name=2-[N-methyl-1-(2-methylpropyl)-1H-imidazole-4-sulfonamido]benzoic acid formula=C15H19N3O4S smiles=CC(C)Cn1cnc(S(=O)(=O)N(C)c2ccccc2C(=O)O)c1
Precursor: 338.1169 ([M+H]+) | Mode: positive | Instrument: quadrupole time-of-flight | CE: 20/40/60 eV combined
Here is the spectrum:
Abundant, > 30 %:
320.1071
Less abundant, 5–30 %:
104.0505,105.0581,133.0531,134.0608,151.0640,185.0593,187.0545,200.0828,256.1454,338.1175
Low abundance, ≤ 5 %:
132.0452
